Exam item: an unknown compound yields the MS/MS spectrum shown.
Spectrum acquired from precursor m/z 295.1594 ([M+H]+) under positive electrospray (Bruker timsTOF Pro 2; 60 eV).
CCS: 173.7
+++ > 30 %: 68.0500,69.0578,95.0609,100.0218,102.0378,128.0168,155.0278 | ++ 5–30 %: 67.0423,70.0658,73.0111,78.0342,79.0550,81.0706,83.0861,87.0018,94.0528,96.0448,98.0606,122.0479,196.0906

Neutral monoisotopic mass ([M+H]+): 295.1594 - 1.0073 = 294.1521 Da
How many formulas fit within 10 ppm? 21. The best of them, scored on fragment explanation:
C11H23FN4O2S -1.5 ppm, 83%
C14H22N4OS +2.3 ppm, 100%
C12H27N2O2PS -3.3 ppm, 83%
C14H22N4OS explains the most fragment signal, so it is taken as the formula (+2.3 ppm, 6 rings plus double bonds).
What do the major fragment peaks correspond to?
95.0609 C5H7N2+, loss of C9H16N2OS
83.0861 C6H11+, loss of C8H12N4OS
78.0342 C5H4N+, loss of C9H19N3OS
69.0578 C4H7N+, loss of C10H16N3OS
68.0500 C4H6N+, loss of C10H17N3OS
Match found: C14H22N4OS / CNC(=O)C1CCN(c2nc(C3CCCCC3)ns2)C1
